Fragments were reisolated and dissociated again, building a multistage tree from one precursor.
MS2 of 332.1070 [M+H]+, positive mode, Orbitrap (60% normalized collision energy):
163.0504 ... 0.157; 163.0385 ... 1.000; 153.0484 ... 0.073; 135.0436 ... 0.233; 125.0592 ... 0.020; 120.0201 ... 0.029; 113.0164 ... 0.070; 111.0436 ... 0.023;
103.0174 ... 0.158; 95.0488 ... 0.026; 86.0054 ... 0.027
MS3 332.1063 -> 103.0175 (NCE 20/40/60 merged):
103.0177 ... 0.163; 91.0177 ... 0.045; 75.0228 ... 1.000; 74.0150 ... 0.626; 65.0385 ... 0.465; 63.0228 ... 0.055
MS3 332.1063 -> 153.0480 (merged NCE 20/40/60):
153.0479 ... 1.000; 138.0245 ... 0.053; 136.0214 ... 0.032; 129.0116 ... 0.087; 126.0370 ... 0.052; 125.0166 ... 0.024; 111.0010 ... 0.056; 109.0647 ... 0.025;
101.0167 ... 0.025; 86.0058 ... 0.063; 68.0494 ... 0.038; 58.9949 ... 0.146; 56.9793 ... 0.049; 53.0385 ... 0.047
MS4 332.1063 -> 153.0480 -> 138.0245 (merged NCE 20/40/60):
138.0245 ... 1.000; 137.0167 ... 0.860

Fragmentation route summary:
C16H18N3O3S+ -(C9H15N3O2S)-> C7H3O+
C16H18N3O3S+ -(C9H9NO3)-> C7H9N2S+ -(CH3)-> C6H6N2S+
Empirical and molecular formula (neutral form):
C16H17N3O3S
Please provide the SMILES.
COC(=O)c1ccc(C(=O)NC2CCN(c3nccs3)C2)cc1
